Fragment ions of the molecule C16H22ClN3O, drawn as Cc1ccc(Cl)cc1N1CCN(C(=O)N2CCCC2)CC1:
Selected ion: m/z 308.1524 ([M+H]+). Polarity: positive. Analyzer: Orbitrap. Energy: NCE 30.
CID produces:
STRONG (> 30 %) | 98.0597 [C5H8NO+]
MEDIUM (5–30 %) | 55.0540 [C4H7+], 237.0790 [C12H14ClN2O+], 308.1527 [C16H23ClN3O+]
